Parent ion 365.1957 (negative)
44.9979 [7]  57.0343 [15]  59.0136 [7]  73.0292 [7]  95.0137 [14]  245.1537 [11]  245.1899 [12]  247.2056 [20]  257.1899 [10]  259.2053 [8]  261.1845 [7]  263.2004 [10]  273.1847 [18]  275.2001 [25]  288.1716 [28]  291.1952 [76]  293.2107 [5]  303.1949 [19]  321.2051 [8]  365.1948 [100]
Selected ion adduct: [M-H]-. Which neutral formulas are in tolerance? C21H31FO2S (+0.3 ppm), C19H25F3N4 (-0.4 ppm), C14H31N4O5P (-0.6 ppm), C20H30O6 (-3.4 ppm); 18 CHNOPSFCl formulas within 5 ppm. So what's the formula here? C20H30O6. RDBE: 6. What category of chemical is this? Organoheterocyclic compounds > Dihydrofurans > Furanones. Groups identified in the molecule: lactone, alcohol, epoxide. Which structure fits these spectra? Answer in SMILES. C12(CO1)C(O)C(O)CC1C(C)(CCC3=CC(=O)OC3O)C(C)CCC12C. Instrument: Orbitrap ID-X. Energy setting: 30% (normalized).
